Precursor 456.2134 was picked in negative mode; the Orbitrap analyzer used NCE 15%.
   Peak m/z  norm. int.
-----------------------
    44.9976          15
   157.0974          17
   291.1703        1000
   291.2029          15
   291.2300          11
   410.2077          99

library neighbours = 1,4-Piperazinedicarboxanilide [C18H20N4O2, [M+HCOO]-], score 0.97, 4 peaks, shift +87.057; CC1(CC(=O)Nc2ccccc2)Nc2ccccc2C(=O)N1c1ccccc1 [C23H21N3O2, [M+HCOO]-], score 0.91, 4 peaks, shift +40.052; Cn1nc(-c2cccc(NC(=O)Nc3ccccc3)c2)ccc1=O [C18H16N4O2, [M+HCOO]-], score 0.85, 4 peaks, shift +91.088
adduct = [M+HCOO]-
candidate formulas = C23H29N3O4 (-1.5 ppm), C23H32ClF2NO (+2.8 ppm), C20H30FN3O5 (-4.3 ppm); 37 CHNOPSFCl formulas within 5 ppm
formula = C23H29N3O4
smiles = COc1ccc(CCNC(=O)NC2CCCC(OC(=O)Nc3ccccc3)C2)cc1
